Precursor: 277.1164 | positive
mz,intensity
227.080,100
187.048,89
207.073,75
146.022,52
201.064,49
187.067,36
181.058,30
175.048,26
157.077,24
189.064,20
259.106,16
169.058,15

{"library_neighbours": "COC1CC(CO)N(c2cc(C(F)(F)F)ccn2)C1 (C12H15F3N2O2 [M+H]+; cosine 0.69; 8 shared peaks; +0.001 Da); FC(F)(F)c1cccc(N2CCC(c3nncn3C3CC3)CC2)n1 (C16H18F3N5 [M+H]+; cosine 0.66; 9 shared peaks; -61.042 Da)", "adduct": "[M+H]+", "formula": "C12H15F3N2O2", "smiles": "COC1CC(CO)N(c2cccc(C(F)(F)F)n2)C1", "instrument": "Bruker timsTOF Pro 2", "collision_energy": "40 eV", "ccs": "152.2"}
